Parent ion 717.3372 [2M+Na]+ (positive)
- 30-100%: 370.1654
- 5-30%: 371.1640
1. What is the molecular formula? C20H21N5O
2. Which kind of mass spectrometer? Bruker timsTOF Pro 2
3. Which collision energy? 20 eV
4. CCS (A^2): 271.2
